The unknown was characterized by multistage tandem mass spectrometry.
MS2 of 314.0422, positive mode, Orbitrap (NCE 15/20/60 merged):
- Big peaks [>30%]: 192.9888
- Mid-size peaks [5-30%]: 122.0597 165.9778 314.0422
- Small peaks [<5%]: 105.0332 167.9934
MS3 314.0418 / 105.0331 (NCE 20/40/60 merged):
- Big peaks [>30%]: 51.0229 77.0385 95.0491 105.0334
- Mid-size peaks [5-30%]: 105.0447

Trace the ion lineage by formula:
C15H12N3OS2+, minus C8H7N3S2 gives C7H5O+
ADDUCT: [M+H]+
FORMULA: C15H11N3OS2
SMILES: O=C(NC(=S)Nc1nc2ccccc2s1)c1ccccc1
NAME: N-(1,3-benzothiazol-2-yl)-N'-benzoylthiourea
